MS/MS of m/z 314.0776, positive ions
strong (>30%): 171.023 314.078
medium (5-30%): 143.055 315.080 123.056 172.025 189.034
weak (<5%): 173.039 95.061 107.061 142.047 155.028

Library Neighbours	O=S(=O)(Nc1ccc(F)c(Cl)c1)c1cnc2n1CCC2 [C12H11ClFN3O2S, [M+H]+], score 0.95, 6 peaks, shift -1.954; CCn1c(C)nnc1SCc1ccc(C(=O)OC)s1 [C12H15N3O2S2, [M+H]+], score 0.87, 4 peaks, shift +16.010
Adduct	[M+H]+
Candidate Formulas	C10H14F3N3O3S (-1.5 ppm), C13H13F2N3O2S (+2.1 ppm), C10H12ClF4N5 (-4.5 ppm), C8H16FN5O3S2 (+7.9 ppm), C14H12N5O2P (-8.1 ppm); 58 CHNOPSFCl formulas within 10 ppm
Formula	C13H13F2N3O2S
Precursor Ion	C13H14F2N3O2S+
Fragments	171.023 C6H7N2O2S+
Name	N-(2,5-difluorophenyl)-N-methyl-5H,6H,7H-pyrrolo[1,2-a]imidazole-3-sulfonamide
Smiles	CN(c1cc(F)ccc1F)S(=O)(=O)c1cnc2n1CCC2
Instrument	Bruker timsTOF Pro 2
Collision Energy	20 eV
Ccs	166.4
